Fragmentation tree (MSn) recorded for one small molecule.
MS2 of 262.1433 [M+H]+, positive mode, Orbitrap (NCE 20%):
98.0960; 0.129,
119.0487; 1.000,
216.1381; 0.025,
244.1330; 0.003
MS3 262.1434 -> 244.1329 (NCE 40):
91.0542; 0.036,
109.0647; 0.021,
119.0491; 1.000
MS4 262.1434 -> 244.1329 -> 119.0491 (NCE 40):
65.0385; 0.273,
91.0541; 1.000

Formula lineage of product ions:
C15H20NO3+ -(H2O)-> C15H18NO2+ -(C7H11NO)-> C8H7O+
FORMULA: C15H19NO3
SMILES: Cc1ccccc1C(=O)NC1(C(=O)O)CCCCC1
